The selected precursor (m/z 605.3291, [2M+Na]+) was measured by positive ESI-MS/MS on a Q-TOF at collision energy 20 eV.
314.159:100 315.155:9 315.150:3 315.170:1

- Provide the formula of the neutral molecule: C14H21N5O2
- Write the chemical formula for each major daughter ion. 314.159 C14H21N5NaO2+
